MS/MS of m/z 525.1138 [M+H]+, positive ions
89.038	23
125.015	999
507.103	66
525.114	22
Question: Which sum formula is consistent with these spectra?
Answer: C23H20ClF3N4O5
Question: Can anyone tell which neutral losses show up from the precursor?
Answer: H2O (water) to 507.103
Question: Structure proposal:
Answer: Cn1c(=O)n(CCCO)c(=O)c2c1nc(Oc1cccc(OC(F)(F)F)c1)n2Cc1ccc(Cl)cc1
Question: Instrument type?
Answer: Orbitrap ID-X
Question: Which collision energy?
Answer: stepped or merged NCE 20/30/60
